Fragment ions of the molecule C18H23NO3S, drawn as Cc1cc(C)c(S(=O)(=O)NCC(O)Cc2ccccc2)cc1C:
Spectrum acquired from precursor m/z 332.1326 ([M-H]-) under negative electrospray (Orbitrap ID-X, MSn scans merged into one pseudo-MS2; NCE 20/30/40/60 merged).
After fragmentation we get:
> 240.0696, 100.0 C11H14NO3S-
> 183.0483, 84.7 C9H11O2S-
> 63.9623, 79.5 O2S-
> 314.1215, 68.9 C18H20NO2S-
> 332.1319, 50.4 C18H22NO3S-
> 198.0591, 29.6 C9H12NO2S-
> 222.0591, 25.9 C11H12NO2S-
> 119.0866, 24.3 C9H11-
